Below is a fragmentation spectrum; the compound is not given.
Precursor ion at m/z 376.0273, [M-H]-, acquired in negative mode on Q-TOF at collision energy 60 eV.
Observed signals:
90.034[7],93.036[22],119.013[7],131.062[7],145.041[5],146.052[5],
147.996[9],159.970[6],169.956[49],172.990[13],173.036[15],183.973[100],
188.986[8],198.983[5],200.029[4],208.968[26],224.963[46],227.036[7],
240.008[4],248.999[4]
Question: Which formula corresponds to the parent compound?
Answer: C17H13Cl2N3O3
Question: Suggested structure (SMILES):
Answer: O=C(Nc1cnn(-c2ccc(Cl)cc2Cl)c1)c1occ2c1CCOC2
